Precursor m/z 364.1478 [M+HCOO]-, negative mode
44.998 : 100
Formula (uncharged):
C17H19F2N3O
Propose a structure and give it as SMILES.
O=C(C1CCC(F)(F)CC1)N1CC(n2cnc3ccccc32)C1
MS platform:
Orbitrap ID-X
Energy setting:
NCE 15%
